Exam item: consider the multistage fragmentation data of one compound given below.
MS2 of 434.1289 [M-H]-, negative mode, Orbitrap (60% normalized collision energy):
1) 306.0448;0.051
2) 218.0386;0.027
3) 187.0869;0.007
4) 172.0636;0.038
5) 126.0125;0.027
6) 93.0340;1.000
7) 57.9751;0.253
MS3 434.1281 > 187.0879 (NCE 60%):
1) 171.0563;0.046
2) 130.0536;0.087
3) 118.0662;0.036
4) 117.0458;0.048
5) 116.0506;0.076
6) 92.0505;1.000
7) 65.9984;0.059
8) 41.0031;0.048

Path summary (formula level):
C22H20N5O3S- -(C11H9N3O2S)-> C11H11N2O-
FORMULA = C22H21N5O3S
SMILES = Cc1c(C(=O)CSc2n[nH]c(COc3ccccc3)n2)c(=O)n(-c2ccccc2)n1C
